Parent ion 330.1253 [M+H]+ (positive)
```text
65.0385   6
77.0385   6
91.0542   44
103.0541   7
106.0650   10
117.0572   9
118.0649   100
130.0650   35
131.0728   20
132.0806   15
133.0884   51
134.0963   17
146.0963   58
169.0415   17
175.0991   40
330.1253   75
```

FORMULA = C19H20ClNO2
FRAGMENTS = 175.0991 C11H13NO+, 146.0963 C10H12N+, 133.0884 C9H11N+, 118.0649 C8H8N+, 91.0542 C7H7+
RDBE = 10
SMILES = c1c(OCC(=O)N2c3ccccc3CC2C)cc(C)c(Cl)c1C
NAME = 1-[(4-chloro-3,5-dimethylphenoxy)acetyl]-2-methylindoline
INSTRUMENT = Orbitrap ID-X, MSn scans merged into one pseudo-MS2
COLLISION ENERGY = merged NCE 20/30/40/60
